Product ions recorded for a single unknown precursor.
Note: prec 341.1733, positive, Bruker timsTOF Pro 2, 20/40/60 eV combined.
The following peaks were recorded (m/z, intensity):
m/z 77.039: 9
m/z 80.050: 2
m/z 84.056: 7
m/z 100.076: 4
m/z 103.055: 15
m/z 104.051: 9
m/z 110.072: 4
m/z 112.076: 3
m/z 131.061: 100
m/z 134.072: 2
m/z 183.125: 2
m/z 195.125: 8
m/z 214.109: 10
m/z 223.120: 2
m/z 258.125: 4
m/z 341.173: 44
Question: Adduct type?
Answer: [M+H]+
Question: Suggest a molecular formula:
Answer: C17H20N6O2
Question: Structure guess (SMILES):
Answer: COC1CC(c2nncn2C)N(C(=O)Cn2ncc3ccccc32)C1
